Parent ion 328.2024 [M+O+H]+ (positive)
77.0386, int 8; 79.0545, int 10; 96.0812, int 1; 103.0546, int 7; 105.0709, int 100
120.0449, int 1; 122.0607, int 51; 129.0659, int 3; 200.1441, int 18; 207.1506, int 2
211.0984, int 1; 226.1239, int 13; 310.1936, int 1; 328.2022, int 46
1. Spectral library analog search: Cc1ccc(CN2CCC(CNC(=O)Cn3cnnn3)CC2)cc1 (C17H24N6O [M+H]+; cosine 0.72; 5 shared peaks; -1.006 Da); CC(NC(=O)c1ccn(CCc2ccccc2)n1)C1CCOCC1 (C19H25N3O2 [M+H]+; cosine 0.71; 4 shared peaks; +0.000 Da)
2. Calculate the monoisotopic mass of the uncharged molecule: 311.1998
3. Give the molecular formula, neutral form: C19H25N3O
4. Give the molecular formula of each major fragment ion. 122.0607 C7H8NO+, 105.0709 C8H9+, 103.0546 C8H7+, 79.0545 C6H7+, 77.0386 C6H5+
5. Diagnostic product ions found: 77.0386 = phenyl
6. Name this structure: 2,5-dimethyl-N-{1-[(4-methylphenyl)methyl]pyrrolidin-3-yl}-1H-pyrrole-3-carboxamide
7. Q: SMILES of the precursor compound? O=C(NC1CCN(Cc2ccc(C)cc2)C1)c1cc(C)[nH]c1C
8. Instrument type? Bruker timsTOF Pro 2
9. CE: stepped 20/40/60 eV
10. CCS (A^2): 185.3
